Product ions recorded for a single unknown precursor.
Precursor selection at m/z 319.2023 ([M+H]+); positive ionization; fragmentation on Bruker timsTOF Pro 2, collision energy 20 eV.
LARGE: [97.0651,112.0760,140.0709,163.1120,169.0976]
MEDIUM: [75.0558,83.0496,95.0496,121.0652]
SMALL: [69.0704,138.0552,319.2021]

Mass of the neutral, [M+H]+ basis: 319.2023 - 1.0073 = 318.1950 Da
A 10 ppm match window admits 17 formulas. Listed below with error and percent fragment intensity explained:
C11H26N8OS 0.0 ppm, 79%
C18H26N2O3 +2.1 ppm, 100%
C12H27N6O2P +5.4 ppm, 100%
C11H23FN8O2 +7.0 ppm, 100%
Equal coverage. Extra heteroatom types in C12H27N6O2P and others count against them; C18H26N2O3 stands (+2.1 ppm, RDBE 7).
Peak-by-peak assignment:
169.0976 C8H13N2O2+, loss of C10H14O
163.1120 C11H15O+, loss of C7H12N2O2
140.0709 C7H10NO2+, loss of C11H17NO
112.0760 C6H10NO+, loss of C12H17NO2
97.0651 C6H9O+, loss of C12H18N2O2
Assign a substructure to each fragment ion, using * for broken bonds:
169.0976 *CNC(=O)N1CCC12CCOC2
163.1120 *Cc1ccc(OCCC)cc1C
140.0709 *C(=O)N1CCC12CCOC2
112.0760 *N1CCC12CCOC2
The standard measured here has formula C18H26N2O3 and structure CCCOc1ccc(CNC(=O)N2CCC23CCOC3)c(C)c1.
